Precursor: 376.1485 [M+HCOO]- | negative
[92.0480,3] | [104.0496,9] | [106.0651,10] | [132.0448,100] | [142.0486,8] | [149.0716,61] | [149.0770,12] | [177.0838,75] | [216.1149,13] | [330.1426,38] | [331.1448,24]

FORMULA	C18H19F2N3O
PRECURSOR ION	C19H20F2N3O3-
FRAGMENTS	177.0838 C10H10FN2-; 149.0716 C8H9N2O-; 132.0448 C8H6NO-
GROUPS	amide; aniline nitrogen; benzene ring; pyridine; pyrrolidine; aryl fluoride
SMILES	O=C(CCc1cccnc1)NC1CCN(c2ccc(F)cc2F)C1
INSTRUMENT	Bruker timsTOF Pro 2
COLLISION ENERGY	40 eV
CCS	187.9
